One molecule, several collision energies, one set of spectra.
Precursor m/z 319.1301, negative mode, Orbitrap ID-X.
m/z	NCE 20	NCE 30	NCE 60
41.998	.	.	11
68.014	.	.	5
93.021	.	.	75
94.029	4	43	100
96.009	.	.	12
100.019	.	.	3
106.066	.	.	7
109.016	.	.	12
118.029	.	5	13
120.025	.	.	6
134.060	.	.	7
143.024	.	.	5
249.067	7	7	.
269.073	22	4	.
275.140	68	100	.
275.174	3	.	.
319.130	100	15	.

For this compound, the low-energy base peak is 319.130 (C16H19N2O5-) and the high-energy base peak is 94.029 (C5H4NO-).
The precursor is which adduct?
[M-H]-
Formula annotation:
C16H20N2O5
Inferred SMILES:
O=C(O)C1CCCN(C(=O)c2ccnc(OC3CCOC3)c2)C1
